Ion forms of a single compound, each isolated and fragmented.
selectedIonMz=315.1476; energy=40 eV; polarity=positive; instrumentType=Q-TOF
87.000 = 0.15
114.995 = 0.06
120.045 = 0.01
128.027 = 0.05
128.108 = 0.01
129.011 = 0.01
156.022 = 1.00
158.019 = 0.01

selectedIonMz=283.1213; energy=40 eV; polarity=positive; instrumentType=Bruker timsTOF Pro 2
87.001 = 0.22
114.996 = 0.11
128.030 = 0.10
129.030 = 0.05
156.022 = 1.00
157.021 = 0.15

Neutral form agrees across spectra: 314.1403 from 315.1476 as [M+H]+; 314.1402 from 283.1213 as [M+H-CH3OH]+.
Q: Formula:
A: C15H23ClN2O3
Q: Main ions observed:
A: from the [M+H-CH3OH]+ precursor, 156.022 C7H7ClNO+
Q: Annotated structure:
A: COc1ncc(CN2CC(C)(CO)C(C)(CO)C2)cc1Cl
Q: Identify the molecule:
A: [(3R,4S)-1-[(5-chloro-6-methoxypyridin-3-yl)methyl]-4-(hydroxymethyl)-3,4-dimethylpyrrolidin-3-yl]methanol
